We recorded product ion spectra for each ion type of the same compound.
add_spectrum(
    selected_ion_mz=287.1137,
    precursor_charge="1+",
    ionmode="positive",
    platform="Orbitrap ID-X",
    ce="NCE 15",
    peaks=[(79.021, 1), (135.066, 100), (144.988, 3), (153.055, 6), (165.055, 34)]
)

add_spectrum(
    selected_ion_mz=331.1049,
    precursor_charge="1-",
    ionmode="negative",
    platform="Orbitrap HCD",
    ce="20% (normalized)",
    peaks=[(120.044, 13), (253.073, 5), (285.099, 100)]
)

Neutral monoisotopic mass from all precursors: 286.1064 from 287.1137 as [M+H]+, 286.1067 from 331.1049 as [M+HCOO]-.
Formula	C14H14N4O3
Fragments	from the [M+H]+ precursor, 165.055 C9H9O3+; 153.055 C8H9O3+; 135.066 C6H7N4+
Smiles	O(C)c1cc2c(cc1CNc1n[nH]c(C)c1C#N)OCO2
